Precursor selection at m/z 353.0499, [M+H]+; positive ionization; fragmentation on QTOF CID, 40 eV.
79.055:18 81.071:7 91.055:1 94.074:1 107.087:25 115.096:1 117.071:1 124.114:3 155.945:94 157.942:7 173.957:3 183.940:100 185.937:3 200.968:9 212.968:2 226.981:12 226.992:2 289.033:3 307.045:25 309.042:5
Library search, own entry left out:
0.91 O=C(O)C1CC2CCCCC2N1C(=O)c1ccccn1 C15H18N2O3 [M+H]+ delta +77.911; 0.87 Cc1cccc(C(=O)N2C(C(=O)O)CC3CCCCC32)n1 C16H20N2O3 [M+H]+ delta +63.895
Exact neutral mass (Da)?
352.0423
Which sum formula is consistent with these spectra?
C15H17BrN2O3
Determine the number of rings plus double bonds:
8
Annotated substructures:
carboxylic acid; amide; pyridine; pyrrolidine; aryl bromide
Proposed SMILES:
O=C(O)C1CC2CCCCC2N1C(=O)c1ccc(Br)cn1
So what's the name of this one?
1-(5-bromopyridine-2-carbonyl)-octahydro-1H-indole-2-carboxylic acid
